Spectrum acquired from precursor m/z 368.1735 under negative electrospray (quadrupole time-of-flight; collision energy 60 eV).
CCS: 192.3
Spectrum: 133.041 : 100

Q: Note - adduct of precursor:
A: [M-H]-
Q: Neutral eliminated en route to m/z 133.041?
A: C12H17N3O2
Q: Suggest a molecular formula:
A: C19H23N5O3
Q: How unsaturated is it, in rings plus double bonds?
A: 11
Q: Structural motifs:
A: amide; benzene ring; imidazole; pyrazole
Q: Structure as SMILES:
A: n1c2c(c(C(=O)NCCn3c(=O)[nH]c4ccccc43)n1C)CC(C)OC2C
